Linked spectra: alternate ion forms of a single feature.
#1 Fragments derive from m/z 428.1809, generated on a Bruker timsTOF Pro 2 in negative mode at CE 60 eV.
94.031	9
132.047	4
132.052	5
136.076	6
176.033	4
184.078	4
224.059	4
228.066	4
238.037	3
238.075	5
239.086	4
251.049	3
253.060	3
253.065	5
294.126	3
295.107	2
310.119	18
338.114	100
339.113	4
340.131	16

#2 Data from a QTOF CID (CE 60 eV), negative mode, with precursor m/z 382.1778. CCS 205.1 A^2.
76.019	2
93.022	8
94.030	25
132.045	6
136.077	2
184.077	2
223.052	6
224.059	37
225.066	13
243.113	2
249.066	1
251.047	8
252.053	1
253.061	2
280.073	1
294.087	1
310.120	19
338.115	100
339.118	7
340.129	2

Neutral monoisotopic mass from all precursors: 383.1827 from 428.1809 as [M+HCOO]-; 383.1851 from 382.1778 as [M-H]-.
Formula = C21H25N3O4
Fragments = from the [M-H]- precursor, 338.115 C18H16N3O4-; 310.120 C17H16N3O3-; 224.059 C13H8N2O2-; 94.030 C5H4NO-; 93.022 C5H3NO-
Smiles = Cc1ccc(NC(=O)c2ccc(OC(C)C)nc2)cc1C(=O)N1CCOCC1
Name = N-[4-methyl-3-(morpholine-4-carbonyl)phenyl]-6-(propan-2-yloxy)pyridine-3-carboxamide
